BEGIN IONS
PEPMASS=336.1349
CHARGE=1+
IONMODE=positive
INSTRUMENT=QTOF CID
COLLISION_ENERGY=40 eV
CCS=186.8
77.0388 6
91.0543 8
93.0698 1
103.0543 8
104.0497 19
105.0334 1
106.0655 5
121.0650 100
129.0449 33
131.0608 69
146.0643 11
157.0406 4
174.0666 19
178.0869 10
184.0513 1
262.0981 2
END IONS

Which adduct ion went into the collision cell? [M+H]+. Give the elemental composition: C19H17N3O3. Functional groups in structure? ester, amide, methoxy, benzene ring. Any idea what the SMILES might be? COC(=O)CC(NC(=O)c1cnc2ccccc2n1)c1ccccc1.
